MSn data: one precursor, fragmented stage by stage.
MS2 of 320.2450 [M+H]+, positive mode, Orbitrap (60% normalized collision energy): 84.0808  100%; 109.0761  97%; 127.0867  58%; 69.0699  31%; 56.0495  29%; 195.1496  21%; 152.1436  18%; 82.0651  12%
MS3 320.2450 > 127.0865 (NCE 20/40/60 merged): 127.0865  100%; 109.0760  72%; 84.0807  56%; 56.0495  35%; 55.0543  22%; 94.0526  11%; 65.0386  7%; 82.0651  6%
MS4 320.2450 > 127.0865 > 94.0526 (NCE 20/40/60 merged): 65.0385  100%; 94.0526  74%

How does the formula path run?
C17H30N5O+ -(C11H19N3)-> C6H11N2O+ -(CH5O)-> C5H6N2+
- Which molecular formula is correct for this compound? C17H29N5O
- What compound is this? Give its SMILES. CCc1cc(CNC(=O)NC2CCN(C3CCCC3)CC2)[nH]n1
